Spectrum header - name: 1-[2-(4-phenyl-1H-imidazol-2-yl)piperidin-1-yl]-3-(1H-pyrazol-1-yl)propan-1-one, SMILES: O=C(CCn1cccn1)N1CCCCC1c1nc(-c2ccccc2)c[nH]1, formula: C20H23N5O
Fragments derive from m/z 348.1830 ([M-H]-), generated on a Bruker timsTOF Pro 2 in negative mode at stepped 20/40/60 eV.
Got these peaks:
67.0307 13 C3H3N2-
70.0307 3 C3H4NO-
143.0619 4 C9H7N2-
156.0707 2 C10H8N2-
182.0837 3 C12H10N2-
193.0780 3 C13H9N2-
209.1084 23 C14H13N2-
226.1355 27 C14H16N3-
280.1460 100 C17H18N3O-
348.1844 19 C20H22N5O-
CCS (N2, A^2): 188.4
